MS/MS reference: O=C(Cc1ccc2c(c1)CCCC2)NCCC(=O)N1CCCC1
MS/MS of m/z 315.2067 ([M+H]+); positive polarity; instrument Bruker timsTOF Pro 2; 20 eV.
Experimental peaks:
m/z,abundance,label
72.081,48,C4H10N+
126.092,36,C7H12NO+
143.119,45,C7H15N2O+
145.102,10,C11H13+
174.129,12,C12H16N+
202.123,6,C13H16NO+
244.134,100,C15H18NO2+
297.197,3,C19H25N2O+
315.208,89,C19H27N2O2+
